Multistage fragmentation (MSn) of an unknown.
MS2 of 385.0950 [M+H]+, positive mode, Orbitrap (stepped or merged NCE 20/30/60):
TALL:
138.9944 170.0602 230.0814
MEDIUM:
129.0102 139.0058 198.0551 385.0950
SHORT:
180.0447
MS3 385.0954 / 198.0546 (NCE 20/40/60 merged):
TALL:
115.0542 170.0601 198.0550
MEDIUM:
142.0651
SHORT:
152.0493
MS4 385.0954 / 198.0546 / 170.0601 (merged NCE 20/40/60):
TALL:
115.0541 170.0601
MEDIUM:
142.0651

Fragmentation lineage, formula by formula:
C20H18ClN2O4+, minus C8H10ClNO2 gives C12H8NO2+, minus CO gives C11H8NO+
1. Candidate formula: C20H17ClN2O4
2. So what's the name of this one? Rebamipide methyl ester
3. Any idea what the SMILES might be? COC(=O)C(Cc1cc(=O)[nH]c2ccccc12)NC(=O)c1ccc(Cl)cc1
